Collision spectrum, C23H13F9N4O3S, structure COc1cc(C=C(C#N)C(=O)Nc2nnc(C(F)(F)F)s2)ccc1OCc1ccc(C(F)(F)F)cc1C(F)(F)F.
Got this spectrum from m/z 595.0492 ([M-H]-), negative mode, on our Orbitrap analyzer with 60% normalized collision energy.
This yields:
>30%: 57.9752 65.9981 138.9707 144.0452 [C9H6NO-] 166.9769 172.0403 [C10H6NO2-] | 5-30%: 130.0295 158.0246 184.0275 225.0179 226.0257 259.0180
